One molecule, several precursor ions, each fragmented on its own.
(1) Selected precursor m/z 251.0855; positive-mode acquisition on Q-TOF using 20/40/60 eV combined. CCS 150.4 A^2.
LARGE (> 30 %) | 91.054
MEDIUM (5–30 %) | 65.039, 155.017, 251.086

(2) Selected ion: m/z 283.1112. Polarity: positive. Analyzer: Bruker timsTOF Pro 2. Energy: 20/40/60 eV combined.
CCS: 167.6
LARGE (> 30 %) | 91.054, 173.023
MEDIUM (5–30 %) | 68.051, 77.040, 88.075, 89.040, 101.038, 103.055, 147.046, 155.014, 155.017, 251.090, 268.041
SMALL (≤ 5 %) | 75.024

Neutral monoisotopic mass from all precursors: 282.1044 from 251.0855 as [M+H-CH3OH]+, 282.1039 from 283.1112 as [M+H]+.
Formula: C13H18N2O3S
Fragments: from the [M+H-CH3OH]+ precursor, 155.017 C7H7O2S+, 91.054 C7H7+
Smiles: COCCN(CCC#N)S(=O)(=O)c1ccc(C)cc1
